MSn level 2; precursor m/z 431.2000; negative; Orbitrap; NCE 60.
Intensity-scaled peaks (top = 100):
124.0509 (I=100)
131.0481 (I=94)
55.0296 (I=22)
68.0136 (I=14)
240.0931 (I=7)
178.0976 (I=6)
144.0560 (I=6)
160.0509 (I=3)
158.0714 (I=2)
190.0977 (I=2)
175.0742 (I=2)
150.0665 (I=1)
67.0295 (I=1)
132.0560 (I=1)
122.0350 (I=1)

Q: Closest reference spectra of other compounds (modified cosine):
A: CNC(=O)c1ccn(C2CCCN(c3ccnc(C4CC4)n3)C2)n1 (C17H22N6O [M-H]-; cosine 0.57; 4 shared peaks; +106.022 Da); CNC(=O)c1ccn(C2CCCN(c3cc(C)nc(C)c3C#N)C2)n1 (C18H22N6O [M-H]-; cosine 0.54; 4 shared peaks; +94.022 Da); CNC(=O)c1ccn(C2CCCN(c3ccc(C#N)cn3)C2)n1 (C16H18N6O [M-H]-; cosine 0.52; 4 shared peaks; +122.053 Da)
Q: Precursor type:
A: [M-H]-
Q: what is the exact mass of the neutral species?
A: 432.2074
Q: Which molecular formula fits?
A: C24H25FN6O
Q: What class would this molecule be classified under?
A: Organoheterocyclic compounds > Benzimidazoles
Q: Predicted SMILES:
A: CN(c1nccc(=O)[nH]1)C1CCN(c2nc3ccccc3n2Cc2ccc(F)cc2)CC1
Q: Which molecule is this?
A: Mizolastine
